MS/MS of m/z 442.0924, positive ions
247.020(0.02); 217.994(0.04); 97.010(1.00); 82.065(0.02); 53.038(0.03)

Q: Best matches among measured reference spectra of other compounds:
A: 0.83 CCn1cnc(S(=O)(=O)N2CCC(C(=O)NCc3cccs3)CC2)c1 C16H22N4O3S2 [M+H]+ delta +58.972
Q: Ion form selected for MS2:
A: [M+H]+
Q: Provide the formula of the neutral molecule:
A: C18H23N3O4S3
Q: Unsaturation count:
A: 9
Q: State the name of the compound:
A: 1-{[4-(DIMETHYLCARBAMOYL)THIOPHEN-2-YL]SULFONYL}-N-[(THIOPHEN-2-YL)METHYL]PIPERIDINE-4-CARBOXAMIDE
Q: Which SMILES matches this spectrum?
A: CN(C)C(=O)c1csc(S(=O)(=O)N2CCC(C(=O)NCc3cccs3)CC2)c1
Q: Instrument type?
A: Orbitrap ID-X
Q: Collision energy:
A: 60% (normalized)
